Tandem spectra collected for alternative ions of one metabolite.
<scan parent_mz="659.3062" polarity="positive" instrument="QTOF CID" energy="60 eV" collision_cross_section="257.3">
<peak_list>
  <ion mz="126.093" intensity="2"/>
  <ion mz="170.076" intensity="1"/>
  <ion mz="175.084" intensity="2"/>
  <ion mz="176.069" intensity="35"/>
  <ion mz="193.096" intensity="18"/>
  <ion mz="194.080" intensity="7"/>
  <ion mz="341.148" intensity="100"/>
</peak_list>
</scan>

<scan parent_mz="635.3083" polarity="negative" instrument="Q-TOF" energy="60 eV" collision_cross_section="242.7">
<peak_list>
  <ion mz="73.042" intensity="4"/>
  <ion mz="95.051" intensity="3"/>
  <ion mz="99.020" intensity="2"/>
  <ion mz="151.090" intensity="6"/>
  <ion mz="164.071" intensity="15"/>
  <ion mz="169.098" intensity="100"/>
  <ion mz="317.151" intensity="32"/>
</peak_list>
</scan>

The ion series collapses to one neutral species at 318.1585 from 659.3062 as [2M+Na]+; 318.1578 from 635.3083 as [2M-H]-.
What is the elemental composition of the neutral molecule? C17H22N2O4. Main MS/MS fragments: from the [2M-H]- precursor, 317.151 C17H21N2O4-; 169.098 C8H13N2O2-; 164.071 C9H10NO2-; 151.090 C8H11N2O-; 73.042 C2H5N2O-. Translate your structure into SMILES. O=C(O)CC(NC(=O)CN1CCCCCC1=O)c1ccccc1.
